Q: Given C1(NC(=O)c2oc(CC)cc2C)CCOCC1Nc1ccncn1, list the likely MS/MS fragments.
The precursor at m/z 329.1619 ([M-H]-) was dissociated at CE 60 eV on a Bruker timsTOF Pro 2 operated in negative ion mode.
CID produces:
94.0410	999	C4H4N3-
93.0464	115	C5H5N2-
109.0669	111	C7H9O-
119.0602	62	C7H7N2-
107.0526	56
106.0413	49	C5H4N3-
219.0886	48	C10H11N4O2-
93.0341	46	C6H5O-
200.0277	45
108.0556	41	C5H6N3-
120.0567	38	C6H6N3-
147.0786	35
